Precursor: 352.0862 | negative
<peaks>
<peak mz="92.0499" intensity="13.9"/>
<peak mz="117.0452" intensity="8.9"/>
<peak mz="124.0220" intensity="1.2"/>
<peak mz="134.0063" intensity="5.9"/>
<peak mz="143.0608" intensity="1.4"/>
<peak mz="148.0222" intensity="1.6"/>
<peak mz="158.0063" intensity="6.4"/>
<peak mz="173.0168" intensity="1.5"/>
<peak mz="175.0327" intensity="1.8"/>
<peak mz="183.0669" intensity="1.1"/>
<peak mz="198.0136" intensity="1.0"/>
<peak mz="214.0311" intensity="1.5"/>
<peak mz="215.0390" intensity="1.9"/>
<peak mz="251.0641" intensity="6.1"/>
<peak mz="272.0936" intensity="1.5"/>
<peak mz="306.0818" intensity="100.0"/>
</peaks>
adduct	[M+HCOO]-
formula	C16H13N5S
smiles	Nc1[nH]nc(Nc2ccccc2)c1-c1nc2ccccc2s1
instrument	Orbitrap ID-X
collision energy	NCE 15/20/60 merged
